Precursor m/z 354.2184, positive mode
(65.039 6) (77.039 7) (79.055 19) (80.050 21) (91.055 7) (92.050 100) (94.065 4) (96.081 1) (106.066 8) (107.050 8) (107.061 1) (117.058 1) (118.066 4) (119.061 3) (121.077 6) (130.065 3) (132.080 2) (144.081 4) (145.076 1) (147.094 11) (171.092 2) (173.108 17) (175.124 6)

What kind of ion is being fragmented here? [M+H]+. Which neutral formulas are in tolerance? C21H27N3O2 (+2.3 ppm), C11H28FN9OS (-2.9 ppm), C16H25F2N7 (-8.0 ppm); 31 CHNOPSFCl formulas within 10 ppm. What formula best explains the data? C21H27N3O2. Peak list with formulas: 92.050 C6H6N+, 80.050 C5H6N+, 79.055 C6H7+. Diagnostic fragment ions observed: 91.055 = benzyl/tropylium, 77.039 = phenyl. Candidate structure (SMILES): CCOC(C(=O)NC1CCN(Cc2ccncc2)CC1)c1ccccc1. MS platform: Bruker timsTOF Pro 2. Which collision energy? 60 eV. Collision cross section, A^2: 185.5.
